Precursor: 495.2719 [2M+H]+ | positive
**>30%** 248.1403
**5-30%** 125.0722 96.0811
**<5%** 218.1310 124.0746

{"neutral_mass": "247.1321", "formula": "C13H17N3O2", "precursor_ion": "C26H35N6O4+", "smiles": "O=C(NCc1cncc(O)c1)C12CCC1CNC2", "name": "rac-(1R,5R)-N-[(5-hydroxypyridin-3-yl)methyl]-3-azabicyclo[3.2.0]heptane-1-carboxamide", "instrument": "Bruker timsTOF Pro 2", "collision_energy": "40 eV", "ccs": "228.9"}
